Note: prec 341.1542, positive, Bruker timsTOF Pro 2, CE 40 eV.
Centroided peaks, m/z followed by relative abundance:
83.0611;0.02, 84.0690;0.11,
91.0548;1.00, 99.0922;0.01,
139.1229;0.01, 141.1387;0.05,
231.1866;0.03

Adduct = [M+H]+
Fragments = 141.1387 C8H17N2+; 91.0548 C7H7+; 84.0690 C4H8N2+
Diagnostic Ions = 91.0548 = benzyl/tropylium
Formula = C16H24N2O4S
Rdbe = 6
Smiles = CCCC(C(=O)O)N1CCN(S(=O)(=O)Cc2ccccc2)CC1
